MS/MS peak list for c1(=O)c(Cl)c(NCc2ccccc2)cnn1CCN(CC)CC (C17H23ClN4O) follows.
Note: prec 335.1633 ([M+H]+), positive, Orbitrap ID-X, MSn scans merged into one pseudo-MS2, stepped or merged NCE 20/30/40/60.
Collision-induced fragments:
DOMINANT [above 30% of base peak]: 335.1630 [C17H24ClN4O+], 262.0741 [C13H13ClN3O+], 91.0540 [C7H7+], 65.0385 [C5H5+]. INTERMEDIATE [5-30%]: 100.1118 [C6H14N+]. MINOR [below 5%]: 72.0804 [C4H10N+], 63.0229, 51.0229 [C4H3+], 41.0386 [C3H5+].
